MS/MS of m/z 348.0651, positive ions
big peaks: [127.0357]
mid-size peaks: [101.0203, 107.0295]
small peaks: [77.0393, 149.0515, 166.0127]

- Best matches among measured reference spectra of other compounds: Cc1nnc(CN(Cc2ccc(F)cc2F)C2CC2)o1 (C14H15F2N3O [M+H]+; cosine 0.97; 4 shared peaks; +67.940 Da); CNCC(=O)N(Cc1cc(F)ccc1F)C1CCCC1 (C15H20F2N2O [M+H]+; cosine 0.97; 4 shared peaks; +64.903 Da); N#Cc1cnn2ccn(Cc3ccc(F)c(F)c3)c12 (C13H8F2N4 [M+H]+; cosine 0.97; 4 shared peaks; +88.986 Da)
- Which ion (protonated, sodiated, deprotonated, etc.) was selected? [M+H]+
- Formulas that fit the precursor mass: C13H15F2N3O2S2 (+1.3 ppm), C13H16ClFN3O3P (-6.8 ppm), C8H13F4N7S2 (-9.1 ppm), C9H16F6NO2PS (+10.0 ppm); 105 CHNOPSFCl formulas within 10 ppm
- what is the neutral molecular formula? C13H15F2N3O2S2
- Structure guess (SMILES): CC(C)Cc1nnc(NS(=O)(=O)Cc2ccc(F)cc2F)s1
- Give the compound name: 1-(2,4-difluorophenyl)-N-[5-(2-methylpropyl)-1,3,4-thiadiazol-2-yl]methanesulfonamide
- Instrument: Bruker timsTOF Pro 2
- CE: 60 eV
- Collision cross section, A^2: 242.7
